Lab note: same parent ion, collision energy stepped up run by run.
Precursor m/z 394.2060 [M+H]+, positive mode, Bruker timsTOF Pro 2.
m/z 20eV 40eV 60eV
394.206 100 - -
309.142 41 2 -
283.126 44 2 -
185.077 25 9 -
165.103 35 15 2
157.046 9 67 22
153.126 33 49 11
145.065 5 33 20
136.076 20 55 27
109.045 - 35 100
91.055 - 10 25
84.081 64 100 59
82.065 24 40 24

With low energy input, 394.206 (C19H26F2N5O2+) is the prominent product ion; with high energy input, 109.045 (C7H6F+) is.
Best-fit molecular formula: C19H25F2N5O2. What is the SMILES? CCC(NC(=O)c1nnn(C2CCNCC2)c1C)c1ccccc1OC(F)F.
